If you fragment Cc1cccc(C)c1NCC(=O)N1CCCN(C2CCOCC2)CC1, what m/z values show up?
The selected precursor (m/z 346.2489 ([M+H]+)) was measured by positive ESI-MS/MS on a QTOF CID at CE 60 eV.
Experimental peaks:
strong (>30%): 105.0706 [C8H9+] 134.0976 [C9H12N+]
medium (5-30%): 77.0391 [C6H5+] 79.0547 [C6H7+] 103.0549 [C8H7+]
weak (<5%): 91.0547 [C7H7+] 113.1084 [C6H13N2+] 121.0895 [C8H11N+] 132.0822 [C9H10N+]
